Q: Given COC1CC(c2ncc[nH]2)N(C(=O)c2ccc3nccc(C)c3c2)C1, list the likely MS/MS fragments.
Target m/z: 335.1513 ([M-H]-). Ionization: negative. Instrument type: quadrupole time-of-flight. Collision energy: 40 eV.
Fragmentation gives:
big peaks [>30%]: 105.046 [C6H5N2-] 167.061 [C11H7N2-]. mid-size peaks [5-30%]: 117.047 [C7H5N2-] 160.052 [C8H6N3O-] 185.073 [C11H9N2O-]. small peaks [<5%]: 91.032 [C5H3N2-] 132.056 [C7H6N3-] 133.062 158.034 160.055 289.087 [C17H11N3O2-].
